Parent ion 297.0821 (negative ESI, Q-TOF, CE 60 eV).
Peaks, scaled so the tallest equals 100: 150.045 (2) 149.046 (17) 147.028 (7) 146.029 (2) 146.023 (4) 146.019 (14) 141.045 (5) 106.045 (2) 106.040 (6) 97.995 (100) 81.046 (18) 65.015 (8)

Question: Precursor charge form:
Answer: [M-H]-
Question: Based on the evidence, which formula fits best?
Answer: C15H14N4OS
Question: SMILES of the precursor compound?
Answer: Cn1cc(C(=O)Nc2nc(Cc3ccccc3)cs2)cn1
